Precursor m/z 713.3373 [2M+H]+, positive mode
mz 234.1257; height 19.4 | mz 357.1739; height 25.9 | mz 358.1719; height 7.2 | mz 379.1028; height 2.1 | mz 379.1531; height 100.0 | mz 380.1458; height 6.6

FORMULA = C19H21FN4O2
INSTRUMENT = Bruker timsTOF Pro 2
COLLISION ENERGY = stepped 20/40/60 eV
